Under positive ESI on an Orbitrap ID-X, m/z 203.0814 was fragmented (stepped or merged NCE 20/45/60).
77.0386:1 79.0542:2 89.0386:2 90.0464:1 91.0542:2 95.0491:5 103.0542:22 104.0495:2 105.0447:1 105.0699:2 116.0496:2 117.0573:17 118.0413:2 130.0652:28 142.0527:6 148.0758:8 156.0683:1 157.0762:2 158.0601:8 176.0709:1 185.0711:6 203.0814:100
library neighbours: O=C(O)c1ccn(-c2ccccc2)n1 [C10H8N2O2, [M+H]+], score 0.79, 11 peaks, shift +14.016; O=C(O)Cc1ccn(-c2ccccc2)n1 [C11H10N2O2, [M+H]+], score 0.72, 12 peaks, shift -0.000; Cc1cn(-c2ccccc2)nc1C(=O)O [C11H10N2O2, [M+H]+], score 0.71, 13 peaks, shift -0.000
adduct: [M+H]+
formula: C11H10N2O2
fragments: 185.0711 C11H9N2O+; 142.0527 C9H6N2+; 103.0542 C8H7+; 95.0491 C6H7O+
smiles: O=C(O)c1cc(C)ccc1-n1ccnc1
